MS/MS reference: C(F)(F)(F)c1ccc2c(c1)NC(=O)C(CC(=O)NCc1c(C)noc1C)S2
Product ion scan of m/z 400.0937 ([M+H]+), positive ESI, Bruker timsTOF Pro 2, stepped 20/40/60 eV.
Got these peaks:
68.0499:296 98.0605:128 110.0604:999 127.0870:46 204.0092:130 232.0042:136 274.0150:165 400.0943:36
